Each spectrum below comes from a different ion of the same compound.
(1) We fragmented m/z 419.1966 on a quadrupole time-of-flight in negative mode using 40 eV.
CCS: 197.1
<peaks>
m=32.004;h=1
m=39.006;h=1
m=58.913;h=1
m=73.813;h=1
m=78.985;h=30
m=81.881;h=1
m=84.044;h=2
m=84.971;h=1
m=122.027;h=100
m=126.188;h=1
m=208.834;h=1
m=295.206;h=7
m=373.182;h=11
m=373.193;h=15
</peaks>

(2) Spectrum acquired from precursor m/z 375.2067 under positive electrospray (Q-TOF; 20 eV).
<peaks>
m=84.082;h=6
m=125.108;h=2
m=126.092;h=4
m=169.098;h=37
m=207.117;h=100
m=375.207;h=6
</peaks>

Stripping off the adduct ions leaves 374.1984 from 419.1966 as [M+HCOO]-, 374.1994 from 375.2067 as [M+H]+.
formula	C16H30N4O4S
fragments	from the [M+H]+ precursor, 169.098 C8H13N2O2+, 126.092 C7H12NO+, 84.082 C5H10N+
smiles	C1CC(=O)N(CC(C)NC(=O)N2CCC(N(CC)S(C)(=O)=O)CC2)C1
name	4-(N-ethylmethanesulfonamido)-N-[1-(2-oxopyrrolidin-1-yl)propan-2-yl]piperidine-1-carboxamide
